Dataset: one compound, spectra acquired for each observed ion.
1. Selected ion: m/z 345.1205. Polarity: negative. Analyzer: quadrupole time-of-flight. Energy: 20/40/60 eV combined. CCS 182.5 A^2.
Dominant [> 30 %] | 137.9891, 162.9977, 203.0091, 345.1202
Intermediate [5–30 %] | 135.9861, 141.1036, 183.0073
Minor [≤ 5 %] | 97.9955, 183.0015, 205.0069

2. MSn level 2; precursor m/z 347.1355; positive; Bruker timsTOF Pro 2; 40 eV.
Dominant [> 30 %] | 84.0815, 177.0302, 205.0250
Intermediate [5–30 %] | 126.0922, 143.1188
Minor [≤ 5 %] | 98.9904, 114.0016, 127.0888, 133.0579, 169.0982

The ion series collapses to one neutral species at 346.1278 from 345.1205 as [M-H]-; 346.1282 from 347.1355 as [M+H]+.
- State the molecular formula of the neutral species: C14H20F2N4O2S
- Key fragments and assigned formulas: from the [M-H]- precursor, 203.0091 C7H5F2N2OS-; 162.9977 C7H3N2OS-; 141.1036 C7H13N2O-; 137.9891 C5H2N2OS-; 135.9861 C6H2NOS-
- Deduced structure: n1c(CC(=O)N2CCCC(NC(C)=O)C2)csc1NCC(F)F
